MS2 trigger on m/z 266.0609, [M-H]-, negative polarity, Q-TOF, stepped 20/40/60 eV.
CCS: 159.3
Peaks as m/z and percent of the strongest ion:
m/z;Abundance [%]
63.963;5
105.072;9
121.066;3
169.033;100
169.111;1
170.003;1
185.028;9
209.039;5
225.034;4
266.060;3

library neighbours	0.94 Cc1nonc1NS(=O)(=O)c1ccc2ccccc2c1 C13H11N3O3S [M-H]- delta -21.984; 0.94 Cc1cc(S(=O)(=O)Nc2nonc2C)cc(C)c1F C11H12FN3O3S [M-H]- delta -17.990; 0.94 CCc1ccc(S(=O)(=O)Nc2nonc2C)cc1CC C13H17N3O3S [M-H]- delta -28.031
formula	C11H13N3O3S
precursor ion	C11H12N3O3S-
smiles	c1ccc(CC)cc1S(=O)(=O)Nc1nonc1C
name	3-ethyl-N-(4-methyl-1,2,5-oxadiazol-3-yl)benzene-1-sulfonamide
